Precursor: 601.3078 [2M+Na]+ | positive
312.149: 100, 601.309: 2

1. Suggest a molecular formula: C16H20FN3O
2. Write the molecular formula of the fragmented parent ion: C32H40F2N6NaO2+
3. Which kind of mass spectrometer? Bruker timsTOF Pro 2
4. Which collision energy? 20 eV
5. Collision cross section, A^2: 244.7
